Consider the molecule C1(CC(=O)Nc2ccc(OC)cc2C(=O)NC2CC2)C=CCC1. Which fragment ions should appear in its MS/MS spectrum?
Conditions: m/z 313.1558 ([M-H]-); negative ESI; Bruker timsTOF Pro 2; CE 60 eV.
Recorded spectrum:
Ion m/z | I | Annotation
:-: | :-: | :-:
78.0348 | 8 | C5H4N-
106.0294 | 12 | 
107.0381 | 78 | C6H5NO-
118.0303 | 100 | C7H4NO-
132.0319 | 5 | 
134.0249 | 38 | 
135.0326 | 6 | 
160.0273 | 14 | 
161.0357 | 93 | C8H5N2O2-
162.0564 | 5 | C9H8NO2-
174.0561 | 14 | C10H8NO2-
189.0676 | 10 | C10H9N2O2-
Collision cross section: 181.3
